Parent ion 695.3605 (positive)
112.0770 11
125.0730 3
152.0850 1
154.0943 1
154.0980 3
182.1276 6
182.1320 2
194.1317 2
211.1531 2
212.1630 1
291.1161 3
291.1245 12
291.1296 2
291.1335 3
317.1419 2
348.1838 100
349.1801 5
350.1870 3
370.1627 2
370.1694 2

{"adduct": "[2M+H]+", "formula": "C17H22FN5O2", "fragments": "112.0770 C6H10NO+", "smiles": "CN1CCOC(CNC(=O)Cc2ncccc2F)C1c1cncn1C", "instrument": "Bruker timsTOF Pro 2", "collision_energy": "20/40/60 eV combined", "ccs": "259.6"}
